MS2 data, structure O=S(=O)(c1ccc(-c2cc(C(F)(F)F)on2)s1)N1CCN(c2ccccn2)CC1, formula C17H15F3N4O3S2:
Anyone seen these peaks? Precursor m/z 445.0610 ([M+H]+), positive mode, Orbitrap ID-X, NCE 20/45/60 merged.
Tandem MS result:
>30%: m/z 95.0602 445.0606
5-30%: m/z 96.0439 107.0602 121.0759
<5%: m/z 94.0522 108.0682 119.0602 133.0760 162.1032
